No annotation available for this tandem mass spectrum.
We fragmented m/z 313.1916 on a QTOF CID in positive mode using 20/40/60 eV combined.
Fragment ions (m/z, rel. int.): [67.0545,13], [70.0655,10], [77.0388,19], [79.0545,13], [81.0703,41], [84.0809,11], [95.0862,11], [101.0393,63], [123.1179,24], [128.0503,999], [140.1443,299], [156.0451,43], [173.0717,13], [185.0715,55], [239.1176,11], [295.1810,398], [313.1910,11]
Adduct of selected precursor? [M+H]+. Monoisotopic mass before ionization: 312.1838. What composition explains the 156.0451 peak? C10H6NO+. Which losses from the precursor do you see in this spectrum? H2O (water) to 295.1810. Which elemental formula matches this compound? C19H24N2O2. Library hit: [1-(isoquinoline-1-carbonyl)-2-(2-methylpropyl)pyrrolidin-2-yl]methanol. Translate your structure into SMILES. c1cccc2ccnc(C(=O)N3CCCC3(CO)CC(C)C)c12.
